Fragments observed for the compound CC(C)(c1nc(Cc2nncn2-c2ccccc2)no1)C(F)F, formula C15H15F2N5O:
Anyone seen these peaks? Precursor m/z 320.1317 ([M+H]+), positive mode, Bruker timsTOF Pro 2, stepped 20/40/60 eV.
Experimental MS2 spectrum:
Mz 65.021 Int 37
Mz 77.039 Int 68
Mz 102.034 Int 30
Mz 104.050 Int 39
Mz 129.046 Int 55 C5H6FN2O+
Mz 131.061 Int 40
Mz 146.072 Int 58
Mz 156.056 Int 172
Mz 158.072 Int 53 C9H8N3+
Mz 171.067 Int 35
Mz 173.083 Int 29
Mz 183.067 Int 130
Mz 185.083 Int 31
Mz 210.078 Int 88 C8H9FN5O+
Mz 302.122 Int 33 C15H14F2N5+
Mz 320.132 Int 999 C15H16F2N5O+
